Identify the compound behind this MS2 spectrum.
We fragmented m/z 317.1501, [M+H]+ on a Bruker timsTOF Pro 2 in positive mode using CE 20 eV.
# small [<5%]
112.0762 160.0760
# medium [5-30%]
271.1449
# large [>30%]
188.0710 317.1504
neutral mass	316.1423
fragments	271.1449 C16H19N2O2+; 188.0710 C11H10NO2+; 112.0762 C6H10NO+
formula	C17H20N2O4
groups	carboxylic acid, amide, lactam, benzene ring, pyrrolidine
smiles	CC1(C(=O)O)CCN(C(=O)c2cccc(N3CCCC3=O)c2)C1
